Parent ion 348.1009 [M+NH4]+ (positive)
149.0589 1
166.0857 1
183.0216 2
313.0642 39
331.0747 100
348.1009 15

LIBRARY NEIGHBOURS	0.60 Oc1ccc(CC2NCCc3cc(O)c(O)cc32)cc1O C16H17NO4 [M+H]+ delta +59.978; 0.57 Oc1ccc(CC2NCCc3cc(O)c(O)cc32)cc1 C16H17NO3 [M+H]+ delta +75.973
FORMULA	C16H14N2O4S
FRAGMENTS	331.0747 C16H15N2O4S+, 313.0642 C16H13N2O3S+
GROUPS	carboxylic acid; nitrile; sulfonamide; benzene ring
SMILES	N#Cc1ccccc1S(=O)(=O)NCCc1cccc(C(=O)O)c1
INSTRUMENT	Orbitrap ID-X
COLLISION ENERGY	15% (normalized)
